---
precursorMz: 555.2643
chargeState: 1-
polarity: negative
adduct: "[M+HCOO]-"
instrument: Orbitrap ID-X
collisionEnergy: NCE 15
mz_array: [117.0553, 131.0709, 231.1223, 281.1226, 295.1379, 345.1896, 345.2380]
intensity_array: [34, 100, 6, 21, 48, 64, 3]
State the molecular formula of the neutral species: C23H42O12
Report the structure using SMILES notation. CCC(C)C(O)C(=O)OC(C(=O)OC(C(=O)OCC(O)C(O)C(O)C(O)CO)C(C)CC)C(C)C
